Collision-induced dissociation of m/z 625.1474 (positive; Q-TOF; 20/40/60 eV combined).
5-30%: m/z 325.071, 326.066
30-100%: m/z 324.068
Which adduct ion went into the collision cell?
[2M+Na]+
Molecular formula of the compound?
C13H16FNO4S
